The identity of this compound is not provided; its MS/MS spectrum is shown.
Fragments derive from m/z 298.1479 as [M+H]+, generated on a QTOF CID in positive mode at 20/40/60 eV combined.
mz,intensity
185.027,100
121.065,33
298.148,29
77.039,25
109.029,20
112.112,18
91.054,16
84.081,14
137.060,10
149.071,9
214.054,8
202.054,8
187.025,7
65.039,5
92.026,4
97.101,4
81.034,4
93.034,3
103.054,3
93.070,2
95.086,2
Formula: C15H23NO3S
Groups: sulfonamide, benzene ring, piperidine
Smiles: CCOc1ccc(S(=O)(=O)N2CCCCC2CC)cc1
